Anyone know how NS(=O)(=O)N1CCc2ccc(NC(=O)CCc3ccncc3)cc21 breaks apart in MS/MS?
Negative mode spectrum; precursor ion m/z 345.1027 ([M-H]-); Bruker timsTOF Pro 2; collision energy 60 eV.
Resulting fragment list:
63.963 11
77.966 100
131.061 5
133.076 20
Collision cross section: 178.4
